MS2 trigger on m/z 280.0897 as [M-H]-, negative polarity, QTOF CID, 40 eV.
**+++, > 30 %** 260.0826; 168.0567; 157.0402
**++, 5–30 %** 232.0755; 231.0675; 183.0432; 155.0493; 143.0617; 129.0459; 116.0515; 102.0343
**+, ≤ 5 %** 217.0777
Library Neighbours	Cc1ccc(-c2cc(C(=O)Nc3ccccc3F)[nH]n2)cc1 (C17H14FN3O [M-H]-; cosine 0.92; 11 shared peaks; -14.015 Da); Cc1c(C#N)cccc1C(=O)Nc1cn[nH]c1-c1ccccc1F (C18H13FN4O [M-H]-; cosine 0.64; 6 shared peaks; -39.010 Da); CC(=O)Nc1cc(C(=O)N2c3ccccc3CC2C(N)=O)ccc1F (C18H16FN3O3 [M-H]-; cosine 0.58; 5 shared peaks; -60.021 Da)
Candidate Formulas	C18H16ClN (-0.5 ppm), C16H12FN3O (+1.9 ppm), C14H17FNO2P (-4.0 ppm), C11H12F5N3 (+6.5 ppm), C12H18ClF2NO2 (-8.7 ppm); 24 CHNOPSFCl formulas within 10 ppm
Formula	C16H12FN3O
Smiles	O=C(Nc1ccccc1F)c1cc(-c2ccccc2)[nH]n1
